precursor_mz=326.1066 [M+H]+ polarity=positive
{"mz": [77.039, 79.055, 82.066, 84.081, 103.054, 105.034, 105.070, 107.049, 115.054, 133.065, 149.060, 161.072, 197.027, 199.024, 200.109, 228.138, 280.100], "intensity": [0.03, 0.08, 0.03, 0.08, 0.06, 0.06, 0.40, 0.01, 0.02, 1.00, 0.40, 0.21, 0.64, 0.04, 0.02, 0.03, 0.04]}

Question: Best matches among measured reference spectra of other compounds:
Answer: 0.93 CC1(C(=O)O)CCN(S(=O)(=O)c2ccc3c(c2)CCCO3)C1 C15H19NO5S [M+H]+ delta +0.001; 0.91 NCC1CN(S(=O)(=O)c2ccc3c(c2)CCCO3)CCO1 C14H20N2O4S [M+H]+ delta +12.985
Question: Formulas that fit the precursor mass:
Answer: C14H17FN3O3P (+0.5 ppm), C7H19Cl2F2N7O (-0.9 ppm), C15H19NO5S (+2.9 ppm); 55 CHNOPSFCl formulas within 10 ppm
Question: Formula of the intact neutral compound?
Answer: C15H19NO5S
Question: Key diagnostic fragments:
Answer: 84.081 = tetrahydropyridinium (piperidine type), 77.039 = phenyl
Question: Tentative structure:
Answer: O=C(O)C1CCCN(S(=O)(=O)c2ccc3c(c2)CCCO3)C1
Question: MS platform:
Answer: Bruker timsTOF Pro 2
Question: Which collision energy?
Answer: 40 eV
Question: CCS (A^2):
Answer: 169.9
